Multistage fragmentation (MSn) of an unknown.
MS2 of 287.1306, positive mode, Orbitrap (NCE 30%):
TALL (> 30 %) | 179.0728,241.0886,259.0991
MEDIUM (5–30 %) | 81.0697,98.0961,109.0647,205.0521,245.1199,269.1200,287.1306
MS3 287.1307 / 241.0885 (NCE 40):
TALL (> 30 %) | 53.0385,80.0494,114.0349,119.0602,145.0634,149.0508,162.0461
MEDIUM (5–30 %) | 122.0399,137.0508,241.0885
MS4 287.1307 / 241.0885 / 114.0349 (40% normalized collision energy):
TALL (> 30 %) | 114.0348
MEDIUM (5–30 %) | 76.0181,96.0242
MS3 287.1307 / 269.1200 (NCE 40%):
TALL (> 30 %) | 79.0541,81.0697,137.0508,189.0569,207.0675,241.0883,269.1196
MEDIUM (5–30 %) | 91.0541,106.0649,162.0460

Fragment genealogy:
C15H16FN4O+, minus C2H6O gives C13H10FN4+
C15H16FN4O+, minus H2O gives C15H14FN4+
Adduct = [M+H]+
Formula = C15H15FN4O
Name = N-[1-(3-fluoropyridin-2-yl)-1H-pyrazol-3-yl]spiro[2.3]hexane-1-carboxamide
Smiles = O=C(Nc1ccn(-c2ncccc2F)n1)C1CC12CCC2
